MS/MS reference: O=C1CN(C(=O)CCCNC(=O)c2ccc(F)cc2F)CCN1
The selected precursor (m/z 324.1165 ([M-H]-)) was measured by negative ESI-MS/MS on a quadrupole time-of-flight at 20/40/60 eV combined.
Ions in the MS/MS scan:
5-30%: [204.0438 204.0480 304.1105 324.1152]
>30%: [93.0151 113.0217 210.0882]
CCS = 172.3
